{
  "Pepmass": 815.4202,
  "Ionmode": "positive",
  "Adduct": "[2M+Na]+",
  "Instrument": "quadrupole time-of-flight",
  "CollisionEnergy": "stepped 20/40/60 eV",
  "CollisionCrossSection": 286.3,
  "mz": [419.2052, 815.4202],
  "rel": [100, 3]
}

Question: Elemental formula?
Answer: C22H28N4O3
Question: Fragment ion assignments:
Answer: 419.2052 C22H28N4NaO3+
